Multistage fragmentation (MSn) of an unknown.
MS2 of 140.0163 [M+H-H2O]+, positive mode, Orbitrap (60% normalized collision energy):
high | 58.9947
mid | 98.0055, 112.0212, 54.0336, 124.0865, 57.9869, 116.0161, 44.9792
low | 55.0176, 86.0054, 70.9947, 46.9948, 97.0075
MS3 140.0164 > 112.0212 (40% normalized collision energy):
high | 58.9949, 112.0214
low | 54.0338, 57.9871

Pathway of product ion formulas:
C6H6NOS+ -(CO)-> C5H6NS+
Formula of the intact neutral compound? C6H7NO2S
State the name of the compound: 3-(2-Thiazolyl)propionic acid
Molecular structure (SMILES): O=C(O)CCc1nccs1
